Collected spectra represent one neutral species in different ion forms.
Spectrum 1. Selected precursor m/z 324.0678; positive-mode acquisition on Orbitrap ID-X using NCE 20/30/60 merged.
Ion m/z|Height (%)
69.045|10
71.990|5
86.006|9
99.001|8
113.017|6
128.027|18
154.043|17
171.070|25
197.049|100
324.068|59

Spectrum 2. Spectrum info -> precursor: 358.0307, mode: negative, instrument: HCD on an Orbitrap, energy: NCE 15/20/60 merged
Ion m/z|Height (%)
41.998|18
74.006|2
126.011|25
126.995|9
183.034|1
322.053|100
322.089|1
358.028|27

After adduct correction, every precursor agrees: 323.0605 from 324.0678 as [M+H]+; 323.0613 from 358.0307 as [M+Cl]-.
{"formula": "C13H14ClN5OS", "fragments": "from the [M+Cl]- precursor, 322.053 C13H13ClN5OS-, 41.998 CNO-", "smiles": "Cc1nnc(N2CC(NC(=O)Nc3cccc(Cl)c3)C2)s1", "name": "1-(3-Chlorophenyl)-3-[1-(5-methyl-1,3,4-thiadiazol-2-yl)azetidin-3-yl]urea"}
